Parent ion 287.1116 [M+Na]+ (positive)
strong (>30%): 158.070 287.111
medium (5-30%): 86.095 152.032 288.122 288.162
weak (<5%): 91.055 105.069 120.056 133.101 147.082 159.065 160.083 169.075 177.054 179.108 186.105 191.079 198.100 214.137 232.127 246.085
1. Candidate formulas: C12H16N4O3 (+0.5 ppm), C12H24O2S2 (+2.3 ppm), C7H17ClN8O (+3.8 ppm), C12H19ClF2N2 (+7.2 ppm); 13 CHNOPSFCl formulas within 10 ppm
2. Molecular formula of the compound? C12H16N4O3
3. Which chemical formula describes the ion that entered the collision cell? C12H16N4NaO3+
4. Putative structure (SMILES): O=C(NCC1COCO1)Nc1ccc(C2CC2)nn1
5. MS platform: Bruker timsTOF Pro 2
6. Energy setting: 20/40/60 eV combined
7. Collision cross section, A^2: 170.0
